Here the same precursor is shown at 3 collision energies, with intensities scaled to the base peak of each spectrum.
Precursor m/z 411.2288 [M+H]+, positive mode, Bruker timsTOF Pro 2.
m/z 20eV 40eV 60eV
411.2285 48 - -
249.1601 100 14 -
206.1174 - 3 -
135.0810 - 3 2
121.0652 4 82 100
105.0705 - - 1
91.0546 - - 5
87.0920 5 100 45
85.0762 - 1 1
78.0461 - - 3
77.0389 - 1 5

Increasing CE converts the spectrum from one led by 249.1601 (C14H21N2O2+) to one led by 121.0652 (C8H9O+).
- Suggest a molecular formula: C24H30N2O4
- What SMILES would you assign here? COc1ccc(CCC(=O)N2CCN(C(=O)CCc3ccc(OC)cc3)CC2)cc1
